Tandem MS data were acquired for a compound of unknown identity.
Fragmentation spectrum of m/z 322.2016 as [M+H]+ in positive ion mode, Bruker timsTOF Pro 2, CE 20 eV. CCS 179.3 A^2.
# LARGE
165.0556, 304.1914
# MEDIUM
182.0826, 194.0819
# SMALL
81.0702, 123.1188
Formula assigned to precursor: C18H28NO4+. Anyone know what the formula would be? C18H27NO4. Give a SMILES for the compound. COc1ccc(OC)c(C(=O)NCC(C)(O)C2CCCCC2)c1.
